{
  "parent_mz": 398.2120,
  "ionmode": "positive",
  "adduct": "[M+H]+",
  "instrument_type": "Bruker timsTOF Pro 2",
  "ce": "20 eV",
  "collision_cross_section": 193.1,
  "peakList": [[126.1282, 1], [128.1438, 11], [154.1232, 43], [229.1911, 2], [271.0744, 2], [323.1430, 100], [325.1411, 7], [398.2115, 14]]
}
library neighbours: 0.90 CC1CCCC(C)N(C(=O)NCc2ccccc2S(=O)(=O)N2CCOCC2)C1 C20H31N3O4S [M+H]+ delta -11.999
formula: C19H31N3O4S
precursor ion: C19H32N3O4S+
groups: alcohol, sulfonamide, urea, benzene ring, piperidine
smiles: CCC1CCC(C)N(C(=O)NCc2ccccc2S(=O)(=O)N(C)CCO)C1
